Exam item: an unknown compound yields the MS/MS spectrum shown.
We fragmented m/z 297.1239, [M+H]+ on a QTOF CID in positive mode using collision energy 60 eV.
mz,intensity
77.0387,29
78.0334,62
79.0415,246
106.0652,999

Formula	C17H16N2O3
Groups	ester; lactam; benzene ring; pyridine
Smiles	O=C1CCc2ccc(OC(=O)c3ccncc3CC)cc2N1
